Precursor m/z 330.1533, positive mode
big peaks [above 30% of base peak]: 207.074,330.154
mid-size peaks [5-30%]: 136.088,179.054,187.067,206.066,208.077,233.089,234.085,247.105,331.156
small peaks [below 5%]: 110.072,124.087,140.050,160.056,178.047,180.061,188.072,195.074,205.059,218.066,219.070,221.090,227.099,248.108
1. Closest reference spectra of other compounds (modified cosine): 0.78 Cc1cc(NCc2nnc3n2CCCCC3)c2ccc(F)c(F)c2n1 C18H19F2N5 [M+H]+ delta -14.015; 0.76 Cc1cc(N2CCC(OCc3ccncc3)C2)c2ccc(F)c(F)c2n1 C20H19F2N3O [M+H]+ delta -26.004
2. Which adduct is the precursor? [M+H]+
3. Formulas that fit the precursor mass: C10H24ClN5O5 (-1.7 ppm), C17H17F2N5 (+2.5 ppm), C9H21F2N7O2S (+4.5 ppm), C10H22F2N5O3P (+9.7 ppm); 41 CHNOPSFCl formulas within 10 ppm
4. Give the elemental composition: C17H17F2N5
5. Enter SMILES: Cc1cc(N2CCCC2c2nncn2C)c2ccc(F)c(F)c2n1
6. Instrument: Bruker timsTOF Pro 2
7. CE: 20/40/60 eV combined
8. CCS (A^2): 172.2
